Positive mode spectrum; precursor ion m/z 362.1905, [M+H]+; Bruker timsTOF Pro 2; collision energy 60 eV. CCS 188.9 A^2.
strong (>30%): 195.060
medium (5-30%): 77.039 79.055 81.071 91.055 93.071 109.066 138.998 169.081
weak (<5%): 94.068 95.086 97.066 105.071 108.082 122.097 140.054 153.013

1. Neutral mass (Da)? 361.1824
2. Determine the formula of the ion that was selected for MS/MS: C19H28N3O2S+
3. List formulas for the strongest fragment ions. 195.060 C9H11N2OS+; 169.081 C8H13N2S+; 93.071 C7H9+
4. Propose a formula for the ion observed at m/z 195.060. C9H11N2OS+
5. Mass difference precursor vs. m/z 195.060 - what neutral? C10H17NO
6. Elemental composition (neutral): C19H27N3O2S
7. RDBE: 8
8. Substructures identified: urea, thiazole
9. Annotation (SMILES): O=C(Nc1nc2c(s1)CCCCC2)N1CC2(CCC2)C1C1CCCO1
